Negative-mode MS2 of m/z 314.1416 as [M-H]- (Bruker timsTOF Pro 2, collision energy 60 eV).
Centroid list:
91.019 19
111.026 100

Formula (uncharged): C16H18FN5O
Which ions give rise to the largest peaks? 111.026 C6H4FO-; 91.019 C6H3O-
Anyone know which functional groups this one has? benzene ring; pyrimidine; aryl fluoride
Structure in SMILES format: CCc1cc(NC(C)COc2cccc(F)c2)n2ncnc2n1
